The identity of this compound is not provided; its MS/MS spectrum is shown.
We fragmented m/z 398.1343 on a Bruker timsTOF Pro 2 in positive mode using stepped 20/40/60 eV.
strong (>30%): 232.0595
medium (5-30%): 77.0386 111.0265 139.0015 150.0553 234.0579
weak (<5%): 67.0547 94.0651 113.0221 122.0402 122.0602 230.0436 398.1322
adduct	[M+H]+
formula	C21H20FN3O2S
smiles	Cc1ccn(CC(=O)NC2CCCc3nc(-c4ccc(F)cc4)sc32)c(=O)c1
